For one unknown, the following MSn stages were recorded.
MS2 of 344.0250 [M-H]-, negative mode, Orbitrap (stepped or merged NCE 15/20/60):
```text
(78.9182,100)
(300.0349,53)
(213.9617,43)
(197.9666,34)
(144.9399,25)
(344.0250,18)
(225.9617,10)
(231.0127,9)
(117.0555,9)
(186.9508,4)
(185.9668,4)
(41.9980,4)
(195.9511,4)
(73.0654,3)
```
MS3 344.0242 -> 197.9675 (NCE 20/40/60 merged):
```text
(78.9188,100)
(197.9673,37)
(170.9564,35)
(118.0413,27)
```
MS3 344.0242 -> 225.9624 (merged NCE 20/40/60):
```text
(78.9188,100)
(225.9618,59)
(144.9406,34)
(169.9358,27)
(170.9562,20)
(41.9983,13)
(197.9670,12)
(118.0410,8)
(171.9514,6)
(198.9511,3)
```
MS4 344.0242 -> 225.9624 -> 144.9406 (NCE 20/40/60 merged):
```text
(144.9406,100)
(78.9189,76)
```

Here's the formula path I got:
C12H15BrN3O4- -(C6H10O4)-> C6H5BrN3-
C12H15BrN3O4- -(C5H10O3)-> C7H5BrN3O- -(C4H3NO)-> C3H2BrN2-
- From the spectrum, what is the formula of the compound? C12H16BrN3O4
- Inferred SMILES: CC(C)(C)OC(=O)N1CCn2c(nc(Br)c2C(=O)O)C1
